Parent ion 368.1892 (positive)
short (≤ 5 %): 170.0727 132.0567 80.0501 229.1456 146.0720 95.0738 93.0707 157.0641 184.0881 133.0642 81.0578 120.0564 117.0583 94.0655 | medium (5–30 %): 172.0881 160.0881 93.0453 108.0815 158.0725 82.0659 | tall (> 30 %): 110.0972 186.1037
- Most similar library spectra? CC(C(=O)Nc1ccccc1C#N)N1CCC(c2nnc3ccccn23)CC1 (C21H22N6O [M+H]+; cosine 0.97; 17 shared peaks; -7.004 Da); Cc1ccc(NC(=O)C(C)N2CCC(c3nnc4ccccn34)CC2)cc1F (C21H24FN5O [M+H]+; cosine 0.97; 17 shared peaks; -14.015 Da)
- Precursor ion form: [M+H]+
- Formula: C20H22FN5O
- Peak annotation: 110.0972 C7H12N+; 82.0659 C5H8N+
- Elucidated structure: CC(C(=O)Nc1cccc(F)c1)N1CCC(c2nnc3ccccn23)CC1
- Which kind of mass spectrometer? Bruker timsTOF Pro 2
- Which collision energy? 60 eV
- CCS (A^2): 190.3
